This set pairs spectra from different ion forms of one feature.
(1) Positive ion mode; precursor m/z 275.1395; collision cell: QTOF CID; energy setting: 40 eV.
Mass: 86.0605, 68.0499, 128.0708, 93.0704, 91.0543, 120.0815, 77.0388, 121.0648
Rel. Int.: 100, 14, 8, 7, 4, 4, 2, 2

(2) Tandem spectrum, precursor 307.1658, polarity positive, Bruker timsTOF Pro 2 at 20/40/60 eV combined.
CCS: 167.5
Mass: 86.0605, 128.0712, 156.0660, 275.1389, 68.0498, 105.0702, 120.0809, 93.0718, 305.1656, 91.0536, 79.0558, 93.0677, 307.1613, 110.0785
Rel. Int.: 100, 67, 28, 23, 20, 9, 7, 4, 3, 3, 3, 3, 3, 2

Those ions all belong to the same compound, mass 306.1584 from 275.1395 as [M+H-CH3OH]+; 306.1585 from 307.1658 as [M+H]+.
{"formula": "C16H22N2O4", "fragments": "from the [M+H-CH3OH]+ precursor, 128.0708 C6H10NO2+, 93.0704 C7H9+, 91.0543 C7H7+, 86.0605 C4H8NO+, 68.0499 C4H6N+", "smiles": "COCc1ccccc1CNC(=O)C1CC(O)CN1C(C)=O", "name": "(2R,4R)-1-acetyl-4-hydroxy-N-{[2-(methoxymethyl)phenyl]methyl}pyrrolidine-2-carboxamide"}
